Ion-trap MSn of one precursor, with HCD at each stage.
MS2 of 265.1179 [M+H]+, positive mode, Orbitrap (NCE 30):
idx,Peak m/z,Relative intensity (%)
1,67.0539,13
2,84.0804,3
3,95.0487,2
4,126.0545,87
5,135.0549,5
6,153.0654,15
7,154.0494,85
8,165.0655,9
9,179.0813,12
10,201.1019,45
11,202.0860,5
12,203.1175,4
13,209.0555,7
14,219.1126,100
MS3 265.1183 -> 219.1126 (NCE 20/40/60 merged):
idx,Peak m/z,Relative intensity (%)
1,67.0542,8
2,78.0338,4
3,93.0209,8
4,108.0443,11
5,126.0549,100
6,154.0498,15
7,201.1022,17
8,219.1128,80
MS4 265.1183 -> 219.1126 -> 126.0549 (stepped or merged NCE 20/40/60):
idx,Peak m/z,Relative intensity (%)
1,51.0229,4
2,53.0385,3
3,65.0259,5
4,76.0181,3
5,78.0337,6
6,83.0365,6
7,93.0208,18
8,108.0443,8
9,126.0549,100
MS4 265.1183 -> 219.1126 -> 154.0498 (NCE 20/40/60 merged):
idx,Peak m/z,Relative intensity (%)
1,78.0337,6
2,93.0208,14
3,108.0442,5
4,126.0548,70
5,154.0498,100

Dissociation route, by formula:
C13H17N2O4+ -(CH2O2)-> C12H15N2O2+ -(C6H7N)-> C6H8NO2+
formula	C13H16N2O4
smiles	COc1ccnc(C(=O)NC(CC2CC2)C(=O)O)c1
